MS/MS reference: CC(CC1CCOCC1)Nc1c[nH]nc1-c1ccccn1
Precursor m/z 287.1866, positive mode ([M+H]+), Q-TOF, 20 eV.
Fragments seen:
# 30-100%
161.0827 [C8H9N4+], 287.1870 [C16H23N4O+]
# 5-30%
109.1015 [C8H13+], 127.1122 [C8H15O+]
# 0-5%
83.0861 [C6H11+]
